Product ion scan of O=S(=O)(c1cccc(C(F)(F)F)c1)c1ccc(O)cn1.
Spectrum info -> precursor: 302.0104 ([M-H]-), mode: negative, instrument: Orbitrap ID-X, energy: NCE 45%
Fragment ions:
**intense [over 30%]** 94.0292, 109.0163, 210.0527, 238.0477
**moderate [5 to 30%]** 145.0264, 161.0212, 192.9932, 208.9881, 211.0368, 218.0414, 302.0096
**faint [up to 5%]** 41.0028
